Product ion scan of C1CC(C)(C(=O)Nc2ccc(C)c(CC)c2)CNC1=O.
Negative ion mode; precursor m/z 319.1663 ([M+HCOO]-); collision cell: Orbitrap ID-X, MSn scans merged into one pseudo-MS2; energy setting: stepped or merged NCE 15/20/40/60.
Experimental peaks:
(41.998 : 24) CNO-
(44.998 : 4)
(70.030 : 24) C3H4NO-
(84.045 : 12) C4H6NO-
(126.056 : 25) C6H8NO2-
(134.098 : 6) C9H12N-
(202.124 : 14) C13H16NO-
(273.161 : 100) C16H21N2O2-
